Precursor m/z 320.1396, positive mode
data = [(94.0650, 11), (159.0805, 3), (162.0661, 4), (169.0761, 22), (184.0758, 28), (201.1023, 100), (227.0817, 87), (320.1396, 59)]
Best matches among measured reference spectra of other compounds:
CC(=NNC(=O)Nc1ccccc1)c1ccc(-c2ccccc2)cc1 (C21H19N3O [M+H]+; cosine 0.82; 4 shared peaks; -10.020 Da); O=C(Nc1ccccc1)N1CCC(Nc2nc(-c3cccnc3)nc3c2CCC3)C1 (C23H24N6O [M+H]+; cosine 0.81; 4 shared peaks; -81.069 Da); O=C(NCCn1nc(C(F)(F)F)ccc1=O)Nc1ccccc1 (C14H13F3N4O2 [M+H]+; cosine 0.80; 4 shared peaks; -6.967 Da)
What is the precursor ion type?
[M+H]+
Write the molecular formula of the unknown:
C19H17N3O2
Key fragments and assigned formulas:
227.0817 C13H11N2O2+; 201.1023 C12H13N2O+; 184.0758 C12H10NO+; 169.0761 C11H9N2+; 94.0650 C6H8N+
Which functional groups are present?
methoxy, urea, benzene ring
Molecular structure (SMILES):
C(=O)(NN=Cc1c(OC)ccc2ccccc12)Nc1ccccc1
What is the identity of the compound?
2-methoxy-1-naphthaldehyde N-phenylsemicarbazone
Which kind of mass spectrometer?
Orbitrap ID-X
Collision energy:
20% (normalized)
